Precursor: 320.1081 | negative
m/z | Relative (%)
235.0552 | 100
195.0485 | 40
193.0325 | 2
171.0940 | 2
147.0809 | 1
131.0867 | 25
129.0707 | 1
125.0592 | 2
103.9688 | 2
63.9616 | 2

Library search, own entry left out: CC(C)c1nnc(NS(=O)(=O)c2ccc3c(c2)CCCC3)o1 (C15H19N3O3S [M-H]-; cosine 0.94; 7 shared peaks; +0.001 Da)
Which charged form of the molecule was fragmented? [M-H]-
Predicted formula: C15H19N3O3S
Proposed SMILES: CCCc1nnc(NS(=O)(=O)c2cccc3c2CCCC3)o1
Proposed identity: N-(5-propyl-1,3,4-oxadiazol-2-yl)-5,6,7,8-tetrahydronaphthalene-1-sulfonamide
Instrument: Bruker timsTOF Pro 2
Which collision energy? 40 eV
CCS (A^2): 175.5
